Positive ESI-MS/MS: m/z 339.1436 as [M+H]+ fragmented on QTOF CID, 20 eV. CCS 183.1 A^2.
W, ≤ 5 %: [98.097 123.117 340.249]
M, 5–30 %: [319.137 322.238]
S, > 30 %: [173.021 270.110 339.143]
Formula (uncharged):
C16H17F3N4O
Proposed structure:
O=C(c1ccc(C(F)F)c(F)c1)N1CCC(Cn2cncn2)CC1
